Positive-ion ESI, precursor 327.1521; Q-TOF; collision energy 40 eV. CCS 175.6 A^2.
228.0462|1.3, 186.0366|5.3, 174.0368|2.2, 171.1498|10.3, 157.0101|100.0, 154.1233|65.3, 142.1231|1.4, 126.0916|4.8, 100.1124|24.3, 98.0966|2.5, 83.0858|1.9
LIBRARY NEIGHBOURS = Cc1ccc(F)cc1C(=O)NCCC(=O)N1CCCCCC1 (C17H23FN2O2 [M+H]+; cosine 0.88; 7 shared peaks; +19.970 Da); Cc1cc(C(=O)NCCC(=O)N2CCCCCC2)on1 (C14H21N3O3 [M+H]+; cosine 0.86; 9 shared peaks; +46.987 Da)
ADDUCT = [M+H]+
FORMULA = C16H20F2N2O3
FRAGMENTS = 157.0101 C7H3F2O2+, 154.1233 C9H16NO+, 100.1124 C6H14N+
SMILES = O=C(NCCC(=O)N1CCCCCC1)c1c(O)cc(F)cc1F
NAME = N-[3-(azepan-1-yl)-3-oxopropyl]-2,4-difluoro-6-hydroxybenzamide
